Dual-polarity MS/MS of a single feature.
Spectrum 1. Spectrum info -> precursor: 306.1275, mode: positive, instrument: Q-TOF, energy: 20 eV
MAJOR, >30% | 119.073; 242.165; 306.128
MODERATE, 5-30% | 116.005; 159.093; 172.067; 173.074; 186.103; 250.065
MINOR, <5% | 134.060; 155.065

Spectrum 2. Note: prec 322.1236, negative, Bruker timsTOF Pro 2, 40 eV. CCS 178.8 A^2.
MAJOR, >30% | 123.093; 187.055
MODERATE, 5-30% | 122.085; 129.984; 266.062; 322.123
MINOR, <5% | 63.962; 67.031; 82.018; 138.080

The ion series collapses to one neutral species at 323.1308 from 306.1275 as [M+H-H2O]+; 323.1309 from 322.1236 as [M-H]-.
From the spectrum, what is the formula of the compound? C15H21N3O3S. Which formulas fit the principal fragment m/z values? from the [M+H-H2O]+ precursor, 250.065 C11H12N3O2S+, 134.060 C8H8NO+, 119.073 C8H9N+. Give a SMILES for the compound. C(O)c1ccc(C)c(NS(=O)(=O)c2cn(C(C)CC)cn2)c1.
